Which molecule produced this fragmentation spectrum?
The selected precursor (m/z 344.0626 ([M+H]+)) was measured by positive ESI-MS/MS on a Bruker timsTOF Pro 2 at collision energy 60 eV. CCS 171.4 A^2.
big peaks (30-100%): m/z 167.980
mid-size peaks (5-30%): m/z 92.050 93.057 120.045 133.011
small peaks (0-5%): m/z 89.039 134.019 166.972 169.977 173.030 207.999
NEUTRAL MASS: 343.0546
FORMULA: C17H14ClN3OS
RDBE: 12
SMILES: O=C(Cc1cccnc1)NCc1nc(-c2ccc(Cl)cc2)cs1
